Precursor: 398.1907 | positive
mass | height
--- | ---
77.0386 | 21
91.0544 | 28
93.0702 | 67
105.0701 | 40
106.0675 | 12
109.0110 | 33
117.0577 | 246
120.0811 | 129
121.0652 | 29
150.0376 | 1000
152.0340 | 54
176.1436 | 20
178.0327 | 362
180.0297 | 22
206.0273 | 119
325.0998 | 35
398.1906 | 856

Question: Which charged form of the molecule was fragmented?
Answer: [M+H]+
Question: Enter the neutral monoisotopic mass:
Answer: 397.1824
Question: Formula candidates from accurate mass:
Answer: C22H27N3O2S (+2.6 ppm), C18H33ClFNO3S (-4.9 ppm), C19H31N3O2S2 (-5.9 ppm); 85 CHNOPSFCl formulas within 10 ppm
Question: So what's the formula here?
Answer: C22H27N3O2S
Question: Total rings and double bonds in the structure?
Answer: 11
Question: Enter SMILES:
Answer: CCN(CC)Cc1ccccc1CNC(=O)CN1C(=O)CSc2ccccc21
Question: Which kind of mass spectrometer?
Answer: Bruker timsTOF Pro 2
Question: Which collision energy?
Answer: 20/40/60 eV combined
Question: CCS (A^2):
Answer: 189.6
